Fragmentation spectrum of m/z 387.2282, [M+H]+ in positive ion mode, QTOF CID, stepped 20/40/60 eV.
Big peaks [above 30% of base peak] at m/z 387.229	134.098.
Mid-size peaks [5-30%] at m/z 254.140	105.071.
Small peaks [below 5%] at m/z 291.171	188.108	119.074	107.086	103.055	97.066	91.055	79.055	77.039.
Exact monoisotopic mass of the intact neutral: 386.2206
Precursor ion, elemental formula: C22H31N2O4+
Annotate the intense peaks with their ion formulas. 254.140 C13H20NO4+, 134.098 C9H12N+, 105.071 C8H9+
For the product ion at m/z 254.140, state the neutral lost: C9H11N
What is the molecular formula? C22H30N2O4
Output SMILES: Cc1cccc(N2CC(C(=O)N3CC(C)OC4(CCOC4C)C3)CC2=O)c1C
